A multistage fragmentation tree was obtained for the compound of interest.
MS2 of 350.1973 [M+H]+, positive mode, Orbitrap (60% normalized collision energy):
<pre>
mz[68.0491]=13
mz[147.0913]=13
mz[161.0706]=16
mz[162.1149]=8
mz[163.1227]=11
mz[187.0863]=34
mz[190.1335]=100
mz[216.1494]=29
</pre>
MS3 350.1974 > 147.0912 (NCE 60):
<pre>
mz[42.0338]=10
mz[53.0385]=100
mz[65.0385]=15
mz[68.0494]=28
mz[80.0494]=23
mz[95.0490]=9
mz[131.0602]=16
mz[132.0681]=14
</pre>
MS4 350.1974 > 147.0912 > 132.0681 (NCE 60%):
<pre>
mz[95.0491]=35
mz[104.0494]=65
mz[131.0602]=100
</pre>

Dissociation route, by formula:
C20H24N5O+ -(C11H13N3O)-> C9H11N2+ -(CH3)-> C8H8N2+
Formula	C20H23N5O
Smiles	c1ccc2nc(N3CCN(c4cc(CC)nc(C5CC5)n4)CC3)oc2c1
